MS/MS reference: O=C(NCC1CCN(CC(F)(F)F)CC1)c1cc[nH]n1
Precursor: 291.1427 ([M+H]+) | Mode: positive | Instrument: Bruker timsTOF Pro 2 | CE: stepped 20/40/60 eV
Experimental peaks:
mz,intensity
95.025,267
110.022,32
112.038,43
124.051,29
126.053,59
138.053,29
178.085,21
180.101,999
192.114,30
291.143,553
